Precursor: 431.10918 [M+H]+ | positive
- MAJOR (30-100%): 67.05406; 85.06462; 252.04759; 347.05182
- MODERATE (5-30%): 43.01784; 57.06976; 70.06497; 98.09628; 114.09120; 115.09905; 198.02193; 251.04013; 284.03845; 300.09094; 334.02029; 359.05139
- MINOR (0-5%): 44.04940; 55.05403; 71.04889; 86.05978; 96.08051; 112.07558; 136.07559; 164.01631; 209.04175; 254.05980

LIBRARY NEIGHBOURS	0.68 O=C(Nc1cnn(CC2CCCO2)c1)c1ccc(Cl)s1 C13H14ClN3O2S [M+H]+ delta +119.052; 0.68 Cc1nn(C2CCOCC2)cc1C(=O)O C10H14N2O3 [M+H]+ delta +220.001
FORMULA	C21H22N2O4S2
FRAGMENTS	359.05139 C17H15N2O3S2+, 347.05182 C16H15N2O3S2+, 252.04759 C15H10NOS+, 115.09905 C6H13NO+, 98.09628 C6H12N+, 85.06462 C5H9O+, 70.06497 C4H8N+, 67.05406 C5H7+
DIAGNOSTIC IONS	57.06976 = butyl cation
CLASS	Benzenesulfonamides
SMILES	CN(CC1CCCO1)S(=O)(=O)c1ccc(C(=O)Nc2ccc3sccc3c2)cc1
INSTRUMENT	Orbitrap ID-X
COLLISION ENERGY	30% (normalized)
